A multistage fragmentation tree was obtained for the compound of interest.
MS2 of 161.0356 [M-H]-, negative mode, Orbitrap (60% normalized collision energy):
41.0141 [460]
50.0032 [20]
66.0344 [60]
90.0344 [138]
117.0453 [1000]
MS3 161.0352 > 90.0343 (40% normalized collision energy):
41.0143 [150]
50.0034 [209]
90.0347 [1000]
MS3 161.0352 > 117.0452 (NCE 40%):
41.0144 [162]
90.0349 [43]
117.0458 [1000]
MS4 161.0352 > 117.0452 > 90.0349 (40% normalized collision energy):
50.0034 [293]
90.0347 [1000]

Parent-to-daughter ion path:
C8H5N2O2- -(CO2)-> C7H5N2- -(CHN)-> C6H4N-
{"formula": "C8H6N2O2", "name": "1H-Indazole-7-carboxylic acid", "smiles": "O=C(O)c1cccc2cn[nH]c12"}
